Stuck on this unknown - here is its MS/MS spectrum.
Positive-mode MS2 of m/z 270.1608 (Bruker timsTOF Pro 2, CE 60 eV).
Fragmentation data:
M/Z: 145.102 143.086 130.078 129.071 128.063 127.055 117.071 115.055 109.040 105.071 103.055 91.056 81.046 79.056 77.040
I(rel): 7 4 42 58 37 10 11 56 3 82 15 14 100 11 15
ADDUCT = [M+H]+
PRECURSOR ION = C16H20N3O+
FORMULA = C16H19N3O
RDBE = 9
GROUPS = amide, benzene ring, pyrazole
SMILES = Cc1cccc(CC2CN(C(=O)Cc3ccn[nH]3)C2)c1
